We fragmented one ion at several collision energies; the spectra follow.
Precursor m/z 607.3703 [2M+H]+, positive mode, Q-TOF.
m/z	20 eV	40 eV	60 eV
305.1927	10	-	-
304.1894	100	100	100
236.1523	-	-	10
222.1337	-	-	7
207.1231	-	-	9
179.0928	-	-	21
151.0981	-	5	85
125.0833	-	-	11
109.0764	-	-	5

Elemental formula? C14H21N7O
Output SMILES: Cc1cnn(CCNC(=O)C2Cn3c(C)nnc3CN2C)c1
Best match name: 3,7-dimethyl-N-[2-(4-methyl-1H-pyrazol-1-yl)ethyl]-5H,6H,7H,8H-[1,2,4]triazolo[4,3-a]pyrazine-6-carboxamide
